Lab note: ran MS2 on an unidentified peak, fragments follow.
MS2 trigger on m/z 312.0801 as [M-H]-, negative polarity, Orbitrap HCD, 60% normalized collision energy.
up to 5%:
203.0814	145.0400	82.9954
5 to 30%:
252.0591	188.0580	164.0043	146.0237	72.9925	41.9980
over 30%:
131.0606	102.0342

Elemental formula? C16H15N3O2S
SMILES: CN(C)c1ccc(C(=O)Nc2cc(-c3cccs3)no2)cc1
Molecule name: 4-(DIMETHYLAMINO)-N-[3-(THIOPHEN-2-YL)-1,2-OXAZOL-5-YL]BENZAMIDE
